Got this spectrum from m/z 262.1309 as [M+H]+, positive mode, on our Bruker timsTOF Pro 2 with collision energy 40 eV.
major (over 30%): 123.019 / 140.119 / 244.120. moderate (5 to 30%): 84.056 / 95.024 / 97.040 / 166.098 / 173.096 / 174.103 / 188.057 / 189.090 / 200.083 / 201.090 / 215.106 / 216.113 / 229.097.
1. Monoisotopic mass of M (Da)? 261.1226
2. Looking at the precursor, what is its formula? C12H16N5O2+
3. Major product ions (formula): 244.120 C12H14N5O+, 166.098 C8H12N3O+, 140.119 C7H14N3+, 123.019 C5H3N2O2+, 95.024 C4H3N2O+
4. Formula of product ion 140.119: C7H14N3+
5. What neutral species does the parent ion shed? H2O (water) to 244.120
6. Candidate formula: C12H15N5O2
7. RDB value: 8
8. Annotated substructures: amide, pyrazole
9. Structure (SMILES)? CC(C)(C)c1cc(NC(=O)c2ccc(=O)[nH]n2)[nH]n1
10. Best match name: N-(3-tert-butyl-1H-pyrazol-5-yl)-6-oxo-1,6-dihydropyridazine-3-carboxamide
